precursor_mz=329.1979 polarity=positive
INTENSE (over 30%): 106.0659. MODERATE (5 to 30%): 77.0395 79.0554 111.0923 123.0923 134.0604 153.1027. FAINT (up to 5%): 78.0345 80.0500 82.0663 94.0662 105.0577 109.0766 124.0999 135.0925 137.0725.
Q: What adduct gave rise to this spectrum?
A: [M+H]+
Q: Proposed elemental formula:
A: C18H24N4O2
Q: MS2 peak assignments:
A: 153.1027 C8H13N2O+; 134.0604 C8H8NO+; 124.0999 C7H12N2+; 123.0923 C7H11N2+; 111.0923 C6H11N2+; 109.0766 C6H9N2+; 106.0659 C7H8N+; 77.0395 C6H5+
Q: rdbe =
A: 9
Q: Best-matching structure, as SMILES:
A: Cc1nn(C)c(C)c1C1COCCN1C(=O)c1cc[nH]c1C1CC1
Q: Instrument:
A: Bruker timsTOF Pro 2
Q: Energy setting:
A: 60 eV
Q: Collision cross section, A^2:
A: 181.3
